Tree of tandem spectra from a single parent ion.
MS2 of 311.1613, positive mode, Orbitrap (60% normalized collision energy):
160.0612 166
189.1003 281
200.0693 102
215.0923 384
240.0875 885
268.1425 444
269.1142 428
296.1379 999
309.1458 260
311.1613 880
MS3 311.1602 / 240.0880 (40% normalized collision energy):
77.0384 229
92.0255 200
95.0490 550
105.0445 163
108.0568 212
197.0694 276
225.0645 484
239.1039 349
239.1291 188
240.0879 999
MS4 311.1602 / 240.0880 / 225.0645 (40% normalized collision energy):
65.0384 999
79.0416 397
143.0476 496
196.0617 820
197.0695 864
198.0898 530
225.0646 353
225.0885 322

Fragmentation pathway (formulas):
C16H19N6O+, minus C4H9N gives C12H10N5O+, minus CH3 gives C11H7N5O+
adduct: [M+H]+
formula: C16H18N6O
smiles: COc1ccc(Nc2nc(N3CCCC3)nc3[nH]ncc23)cc1
